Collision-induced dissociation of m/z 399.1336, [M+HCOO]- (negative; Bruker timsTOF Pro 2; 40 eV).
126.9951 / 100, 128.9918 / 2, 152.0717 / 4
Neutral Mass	354.1346
Candidate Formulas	C17H23ClN2O4 (+2.2 ppm), C20H22ClF3 (-2.3 ppm), C16H18N8S (-6.0 ppm), C18H21F3N2S (-6.7 ppm); 76 CHNOPSFCl formulas within 10 ppm
Formula	C17H23ClN2O4
Groups	amide; alcohol; benzene ring; piperidine; aryl chloride
Smiles	CNC(=O)CC1(O)CCCN(C(=O)CCOc2ccccc2Cl)C1
